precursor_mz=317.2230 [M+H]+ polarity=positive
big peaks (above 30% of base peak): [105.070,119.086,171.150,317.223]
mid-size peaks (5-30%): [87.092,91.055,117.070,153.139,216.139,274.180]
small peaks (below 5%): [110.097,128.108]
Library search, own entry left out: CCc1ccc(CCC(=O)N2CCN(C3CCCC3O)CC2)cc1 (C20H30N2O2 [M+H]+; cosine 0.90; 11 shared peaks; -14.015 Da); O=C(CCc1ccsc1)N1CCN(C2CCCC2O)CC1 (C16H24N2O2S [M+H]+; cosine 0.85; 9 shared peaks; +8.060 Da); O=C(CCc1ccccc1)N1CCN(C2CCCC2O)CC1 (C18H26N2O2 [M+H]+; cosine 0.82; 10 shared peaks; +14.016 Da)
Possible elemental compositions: C12H28N8S (-0.1 ppm), C19H28N2O2 (+2.0 ppm), C14H29ClN6 (+4.7 ppm), C16H32N2O2S (-8.6 ppm), C17H27F3N2 (+9.8 ppm); 12 CHNOPSFCl formulas within 10 ppm
Give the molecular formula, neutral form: C19H28N2O2
For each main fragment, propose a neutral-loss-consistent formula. 171.150 C9H19N2O+; 153.139 C9H17N2+; 119.086 C9H11+; 105.070 C8H9+; 87.092 C4H11N2+
Structure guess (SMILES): Cc1cccc(CCC(=O)N2CCN(C3CCCC3O)CC2)c1
Which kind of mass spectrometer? Bruker timsTOF Pro 2
Which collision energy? 20/40/60 eV combined
Collision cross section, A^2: 173.3
